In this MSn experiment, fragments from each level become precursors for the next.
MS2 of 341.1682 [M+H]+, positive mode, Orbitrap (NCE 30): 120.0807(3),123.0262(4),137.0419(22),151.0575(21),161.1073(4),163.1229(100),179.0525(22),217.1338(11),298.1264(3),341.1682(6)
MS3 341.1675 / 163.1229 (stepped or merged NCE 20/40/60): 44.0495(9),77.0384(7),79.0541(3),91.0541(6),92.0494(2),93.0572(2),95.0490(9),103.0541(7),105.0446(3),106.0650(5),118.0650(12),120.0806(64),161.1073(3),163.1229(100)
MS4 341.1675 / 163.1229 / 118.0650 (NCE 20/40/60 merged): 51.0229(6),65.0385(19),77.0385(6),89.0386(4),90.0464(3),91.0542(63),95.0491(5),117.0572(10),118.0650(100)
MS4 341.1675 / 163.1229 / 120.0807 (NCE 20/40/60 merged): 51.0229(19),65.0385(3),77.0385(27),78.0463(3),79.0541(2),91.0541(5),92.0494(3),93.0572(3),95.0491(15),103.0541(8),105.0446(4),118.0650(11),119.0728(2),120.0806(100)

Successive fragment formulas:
C20H25N2OS+, minus C10H10OS gives C10H15N2+, minus C2H7N gives C8H8N+
C20H25N2OS+, minus C10H10OS gives C10H15N2+, minus C2H5N gives C8H10N+
Q: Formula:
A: C20H24N2OS
Q: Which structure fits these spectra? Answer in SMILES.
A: Cc1ccc(SCCC(=O)N2CCN(c3ccccc3)CC2)cc1
Q: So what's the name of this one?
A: 3-(4-methylphenyl)sulfanyl-1-(4-phenylpiperazin-1-yl)propan-1-one
